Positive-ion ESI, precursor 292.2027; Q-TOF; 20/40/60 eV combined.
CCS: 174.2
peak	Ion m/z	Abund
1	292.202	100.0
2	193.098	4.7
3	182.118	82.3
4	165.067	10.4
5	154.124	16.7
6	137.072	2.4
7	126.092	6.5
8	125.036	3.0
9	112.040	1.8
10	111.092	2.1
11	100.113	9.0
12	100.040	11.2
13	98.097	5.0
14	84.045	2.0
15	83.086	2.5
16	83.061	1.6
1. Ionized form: [M+H]+
2. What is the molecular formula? C16H25N3O2
3. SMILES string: O=C(CCc1nc(C2CCCC2)no1)N1CCCCCC1
